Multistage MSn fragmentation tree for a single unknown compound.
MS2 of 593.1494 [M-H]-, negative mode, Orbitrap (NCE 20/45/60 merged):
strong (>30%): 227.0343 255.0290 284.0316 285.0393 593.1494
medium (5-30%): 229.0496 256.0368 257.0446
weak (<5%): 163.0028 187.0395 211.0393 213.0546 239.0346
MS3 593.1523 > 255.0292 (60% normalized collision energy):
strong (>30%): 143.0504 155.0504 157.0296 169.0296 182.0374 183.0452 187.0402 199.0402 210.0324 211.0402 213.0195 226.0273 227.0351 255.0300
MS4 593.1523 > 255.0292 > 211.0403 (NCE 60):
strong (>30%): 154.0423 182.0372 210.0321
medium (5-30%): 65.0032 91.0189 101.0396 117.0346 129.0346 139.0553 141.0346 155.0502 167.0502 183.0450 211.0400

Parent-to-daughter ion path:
C27H29O15- -(C13H22O10)-> C14H7O5- -(CO2)-> C13H7O3-
Molecular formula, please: C27H30O15. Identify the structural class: Flavonoids / Flavonoid glycosides. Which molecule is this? Nicotiflorin. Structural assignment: CC1OC(OCC2OC(Oc3c(-c4ccc(O)cc4)oc4cc(O)cc(O)c4c3=O)C(O)C(O)C2O)C(O)C(O)C1O. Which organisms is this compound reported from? Ginkgo biloba, Camellia sinensis, Prunus avium, Morinda morindoides and 134 more.
